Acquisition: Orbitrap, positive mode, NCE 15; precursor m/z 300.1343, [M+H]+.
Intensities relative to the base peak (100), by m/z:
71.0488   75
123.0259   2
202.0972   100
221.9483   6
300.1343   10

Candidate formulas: C16H17N3O3 (+0.1 ppm), C8H19ClFN7O2 (-0.9 ppm), C9H23ClN5O2P (-2.6 ppm), C11H20F3N3OS (-3.0 ppm); 15 CHNOPSFCl formulas within 5 ppm
Give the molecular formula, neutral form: C16H17N3O3
Report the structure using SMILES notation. O=C(Nc1cccc(-c2noc(C3CCCO3)n2)c1)C1CC1
